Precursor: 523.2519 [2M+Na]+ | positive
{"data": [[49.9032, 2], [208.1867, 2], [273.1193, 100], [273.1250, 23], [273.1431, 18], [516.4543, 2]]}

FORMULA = C13H18N2O3
INSTRUMENT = Bruker timsTOF Pro 2
COLLISION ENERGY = 60 eV
CCS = 239.6
